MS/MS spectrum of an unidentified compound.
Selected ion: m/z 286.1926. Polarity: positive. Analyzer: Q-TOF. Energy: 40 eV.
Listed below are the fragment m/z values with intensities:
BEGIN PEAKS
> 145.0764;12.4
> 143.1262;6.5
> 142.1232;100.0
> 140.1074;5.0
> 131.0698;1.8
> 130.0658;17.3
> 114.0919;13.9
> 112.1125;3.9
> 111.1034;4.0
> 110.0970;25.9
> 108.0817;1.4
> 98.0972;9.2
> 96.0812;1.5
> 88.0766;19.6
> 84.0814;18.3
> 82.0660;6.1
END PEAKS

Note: [M+H]+ assumed; M = 286.1926 - 1.0073 = 285.1853 Da.
Filtering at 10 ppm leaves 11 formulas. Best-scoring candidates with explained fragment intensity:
C14H24FN3O2 +0.2 ppm, 76%
C15H28NO2P -1.6 ppm, 75%
C16H28ClNO -2.2 ppm, 75%
C17H23N3O +4.2 ppm, 87%
C14H27N3OS -7.6 ppm, 75%
Formula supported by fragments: C17H23N3O, +4.2 ppm, RDBE 8.
Fragments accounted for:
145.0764 C9H9N2+, loss of C8H15NO
142.1232 C8H16NO+, loss of C9H8N2
130.0658 C9H8N+, loss of C8H16N2O
114.0919 C6H12NO+, loss of C11H12N2
110.0970 C7H12N+, loss of C10H12N2O
88.0766 C4H10NO+, loss of C13H14N2
84.0814 C5H10N+, loss of C12H14N2O; tetrahydropyridinium (piperidine type)
Observed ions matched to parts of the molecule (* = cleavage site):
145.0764 *Nc1ccnc2ccccc12
142.1232 *C1CCN(CCOC)CC1
130.0658 *c1ccnc2ccccc12
110.0970 *CCN1CCC(*)CC1
Everything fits N-[1-(2-methoxyethyl)piperidin-4-yl]quinolin-4-amine, C17H23N3O, SMILES COCCN1CCC(Nc2ccnc3ccccc23)CC1.
